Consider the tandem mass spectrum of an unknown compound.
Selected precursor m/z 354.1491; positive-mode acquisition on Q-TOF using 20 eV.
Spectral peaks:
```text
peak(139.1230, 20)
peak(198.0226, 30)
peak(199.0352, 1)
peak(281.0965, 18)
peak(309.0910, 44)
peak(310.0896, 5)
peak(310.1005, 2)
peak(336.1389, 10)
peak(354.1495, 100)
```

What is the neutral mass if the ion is [M+H]+? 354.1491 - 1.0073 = 353.1418 Da.
Taking C16H23N3O4S from the 65 candidates at 10 ppm (+2.5 ppm error, RDBE 7).
Fragment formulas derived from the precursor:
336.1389 C16H22N3O3S+, loss of water (H2O)
309.0910 C14H17N2O4S+, loss of dimethylamine or ethylamine (C2H7N)
281.0965 C13H17N2O3S+, loss of C3H7NO
198.0226 C8H8NO3S+, loss of C8H16N2O
139.1230 C8H15N2+, loss of C8H9NO4S
Matched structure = N-ethyl-1-(3-methanesulfonamidobenzoyl)piperidine-3-carboxamide, C16H23N3O4S, CCNC(=O)C1CCCN(C(=O)c2cccc(NS(C)(=O)=O)c2)C1
